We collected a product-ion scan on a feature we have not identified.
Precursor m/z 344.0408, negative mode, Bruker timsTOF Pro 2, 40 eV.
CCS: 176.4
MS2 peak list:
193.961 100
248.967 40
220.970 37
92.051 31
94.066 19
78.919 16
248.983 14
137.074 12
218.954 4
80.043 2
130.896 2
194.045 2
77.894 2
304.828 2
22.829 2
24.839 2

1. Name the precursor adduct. [M-H]-
2. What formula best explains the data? C16H16BrN3O
3. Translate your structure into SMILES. c1c(CNC(=O)C2(C#N)CCCC2)[nH]c2ccc(Br)cc12
4. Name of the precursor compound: N-[(5-bromo-1H-indol-2-yl)methyl]-1-cyanocyclopentane-1-carboxamide
